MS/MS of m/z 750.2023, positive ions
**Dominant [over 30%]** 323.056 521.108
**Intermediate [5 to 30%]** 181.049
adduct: [M+NH4]+
formula: C37H32O16
precursor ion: C37H36NO16+
fragments: 521.108 C27H21O11+, 323.056 C18H11O6+, 181.049 C9H9O4+
class: Phenylpropanoids and polyketides > 2-arylbenzofuran flavonoids
smiles: c1(O)ccc(CC(OC(=O)C=Cc2ccc(O)c3c2C(C(=O)OC(Cc2ccc(O)c(O)c2)C(=O)OC)C(c2ccc(O)c(O)c2)O3)C(=O)O)cc1O
name: 9''-Methyl salvianolate B
instrument: Orbitrap ID-X
collision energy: 15% (normalized)
